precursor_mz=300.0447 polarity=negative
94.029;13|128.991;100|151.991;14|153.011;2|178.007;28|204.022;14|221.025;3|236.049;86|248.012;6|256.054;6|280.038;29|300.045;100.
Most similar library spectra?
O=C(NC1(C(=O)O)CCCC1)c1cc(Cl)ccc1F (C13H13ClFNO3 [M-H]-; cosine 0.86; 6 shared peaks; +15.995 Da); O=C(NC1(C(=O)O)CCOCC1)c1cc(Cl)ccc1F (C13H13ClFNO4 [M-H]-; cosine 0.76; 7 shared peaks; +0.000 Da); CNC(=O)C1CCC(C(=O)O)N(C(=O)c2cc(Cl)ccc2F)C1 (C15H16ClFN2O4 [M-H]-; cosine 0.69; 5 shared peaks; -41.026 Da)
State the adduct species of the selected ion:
[M-H]-
State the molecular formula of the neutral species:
C13H13ClFNO4
Fragment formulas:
280.038 C13H11ClNO4-; 256.054 C12H12ClFNO2-; 248.012 C12H7ClNO3-; 236.049 C12H11ClNO2-; 204.022 C11H7ClNO-; 151.991 C7H3ClNO-; 128.991 C6H3ClF-; 94.029 C5H4NO-
Neutral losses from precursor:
FH (hydrogen fluoride) to 280.038, CO2 (carbon dioxide) to 256.054
Structure, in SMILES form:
N(C(=O)c1cc(Cl)ccc1F)C1(C(=O)O)CC(OC)C1
Common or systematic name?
1-(5-chloro-2-fluorobenzamido)-3-methoxycyclobutane-1-carboxylic acid
Which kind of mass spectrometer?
Bruker timsTOF Pro 2
Collision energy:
20 eV
CCS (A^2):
169.7
